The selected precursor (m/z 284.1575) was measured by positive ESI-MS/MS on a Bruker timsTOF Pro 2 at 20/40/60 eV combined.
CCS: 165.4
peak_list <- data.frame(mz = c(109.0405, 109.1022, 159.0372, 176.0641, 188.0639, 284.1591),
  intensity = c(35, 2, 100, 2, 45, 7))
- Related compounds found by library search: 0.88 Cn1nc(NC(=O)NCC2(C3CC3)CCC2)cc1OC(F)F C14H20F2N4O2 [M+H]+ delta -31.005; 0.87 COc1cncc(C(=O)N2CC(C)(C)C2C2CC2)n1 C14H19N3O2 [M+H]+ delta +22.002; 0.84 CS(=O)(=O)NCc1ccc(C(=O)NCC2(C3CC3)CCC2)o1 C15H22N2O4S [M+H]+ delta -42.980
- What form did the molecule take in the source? [M+H-H2O]+
- Formula: C14H21F2N3O2
- Structural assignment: C1CCC(O)(CNC(=O)c2cc(C)n(C(F)F)n2)C1(C)C
